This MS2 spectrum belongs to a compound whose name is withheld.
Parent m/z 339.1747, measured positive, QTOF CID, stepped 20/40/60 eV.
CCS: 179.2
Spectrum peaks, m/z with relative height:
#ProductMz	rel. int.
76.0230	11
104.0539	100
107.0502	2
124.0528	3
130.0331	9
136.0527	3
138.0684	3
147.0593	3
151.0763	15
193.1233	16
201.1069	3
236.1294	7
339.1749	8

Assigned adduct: [M+H]+. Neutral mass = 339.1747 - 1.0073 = 338.1674 Da.
42 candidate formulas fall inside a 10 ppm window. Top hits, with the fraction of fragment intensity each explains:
C17H26N2O3S +3.0 ppm, 100%
C12H27ClN6OS +5.5 ppm, 99%
C11H27N6O2PS +6.0 ppm, 100%
C10H23FN8O2S +7.5 ppm, 100%
C12H24F2N6OS -7.7 ppm, 98%
Tied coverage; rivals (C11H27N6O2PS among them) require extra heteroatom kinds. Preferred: C17H26N2O3S, +3.0 ppm, RDBE 6.
How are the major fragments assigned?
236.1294 C13H18NO3+, loss of C4H9NS
193.1233 C12H17O2+, loss of C5H10N2OS
130.0331 C5H8NOS+, loss of C12H19NO2
104.0539 C4H10NS+, loss of C13H17NO3
76.0230 C2H6NS+, loss of C15H21NO3
Which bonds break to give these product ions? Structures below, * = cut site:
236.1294 *C(=O)NCC(C)(C)c1ccc(OC)c(OC)c1
193.1233 *CC(C)(C)c1ccc(OC)c(OC)c1
130.0331 *C(=O)N1CCSCC1
104.0539 *N1CCSCC1
Best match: COc1ccc(C(C)(C)CNC(=O)N2CCSCC2)cc1OC [C17H26N2O3S]
